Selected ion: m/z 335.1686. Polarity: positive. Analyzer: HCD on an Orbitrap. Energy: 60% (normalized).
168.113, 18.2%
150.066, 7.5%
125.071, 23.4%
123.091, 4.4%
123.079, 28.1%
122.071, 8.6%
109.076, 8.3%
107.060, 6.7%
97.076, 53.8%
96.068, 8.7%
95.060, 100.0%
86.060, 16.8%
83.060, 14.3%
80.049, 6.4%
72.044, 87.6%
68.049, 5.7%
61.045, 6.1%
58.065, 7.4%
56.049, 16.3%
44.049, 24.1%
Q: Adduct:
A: [M+H]+
Q: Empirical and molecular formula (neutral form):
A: C14H21F3N4O2
Q: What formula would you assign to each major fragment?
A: 123.079 C6H9N3+, 97.076 C5H9N2+, 95.060 C5H7N2+, 72.044 C3H6NO+, 44.049 C2H6N+
Q: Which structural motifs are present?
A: urea; morpholine; pyrazole; trifluoromethyl
Q: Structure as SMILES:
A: CC(C)C(NC(=O)N1CCOC(c2ccnn2C)C1)C(F)(F)F
